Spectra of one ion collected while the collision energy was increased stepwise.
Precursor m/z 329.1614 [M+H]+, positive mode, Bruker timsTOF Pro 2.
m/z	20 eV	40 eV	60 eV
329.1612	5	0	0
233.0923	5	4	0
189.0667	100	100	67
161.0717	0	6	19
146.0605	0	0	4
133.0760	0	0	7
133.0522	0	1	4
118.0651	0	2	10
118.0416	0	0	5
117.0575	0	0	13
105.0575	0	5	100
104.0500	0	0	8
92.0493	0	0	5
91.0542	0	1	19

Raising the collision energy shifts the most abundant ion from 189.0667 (C10H9N2O2+) to 105.0575 (C7H7N+).
Top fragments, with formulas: 189.0667 C10H9N2O2+, 161.0717 C9H9N2O+, 117.0575 C8H7N+, 105.0575 C7H7N+, 91.0542 C7H7+
Formula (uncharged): C17H20N4O3
Elucidated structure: Cc1cc(C)n(CCOC(=O)c2ccc(N3CCNC3=O)cc2)n1
